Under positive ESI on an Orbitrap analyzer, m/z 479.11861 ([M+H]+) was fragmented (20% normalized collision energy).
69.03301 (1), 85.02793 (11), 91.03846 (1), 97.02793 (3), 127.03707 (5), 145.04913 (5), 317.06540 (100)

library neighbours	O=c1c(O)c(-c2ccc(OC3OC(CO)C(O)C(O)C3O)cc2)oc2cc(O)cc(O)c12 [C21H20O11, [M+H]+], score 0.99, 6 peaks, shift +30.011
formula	C22H22O12
fragments	317.06540 C16H13O7+; 145.04913 C6H9O4+; 97.02793 C5H5O2+; 85.02793 C4H5O2+
np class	Shikimates and Phenylpropanoids > Flavonoids
smiles	o1c(-c2ccc(O)c(OC)c2)c(OC2OC(CO)C(O)C(O)C2O)c(=O)c2c(O)cc(O)cc12
name	isorhamnetin-3-O-glucoside
reported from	Ginkgo biloba, Brassica rapa, Anthyllis onobrychoides, among others
